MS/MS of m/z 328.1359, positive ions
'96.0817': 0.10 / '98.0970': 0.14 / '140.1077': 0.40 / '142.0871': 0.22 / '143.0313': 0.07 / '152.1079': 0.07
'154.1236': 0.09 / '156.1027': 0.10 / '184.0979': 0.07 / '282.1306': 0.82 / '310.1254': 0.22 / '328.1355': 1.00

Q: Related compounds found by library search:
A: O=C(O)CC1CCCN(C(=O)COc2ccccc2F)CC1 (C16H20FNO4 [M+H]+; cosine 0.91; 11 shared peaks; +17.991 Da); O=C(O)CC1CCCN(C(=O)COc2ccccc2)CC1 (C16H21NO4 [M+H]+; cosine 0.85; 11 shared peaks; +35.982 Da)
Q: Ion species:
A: [M+H]+
Q: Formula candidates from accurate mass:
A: C16H19F2NO4 (+1.3 ppm), C19H21NO2S (-2.1 ppm), C12H24ClFN3O2P (+2.3 ppm), C13H27Cl2N3S (-5.0 ppm); 46 CHNOPSFCl formulas within 10 ppm
Q: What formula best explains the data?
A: C16H19F2NO4
Q: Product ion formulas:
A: 282.1306 C15H18F2NO2+, 142.0871 C7H12NO2+, 140.1077 C8H14NO+
Q: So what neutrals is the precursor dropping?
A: CH2O2 (formic acid (or H2O + CO)) to 282.1306
Q: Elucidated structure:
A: O=C(O)CC1CCCN(C(=O)COc2ccc(F)cc2F)CC1
Q: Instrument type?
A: Bruker timsTOF Pro 2
Q: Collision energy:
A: 20/40/60 eV combined
Q: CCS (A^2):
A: 173.4
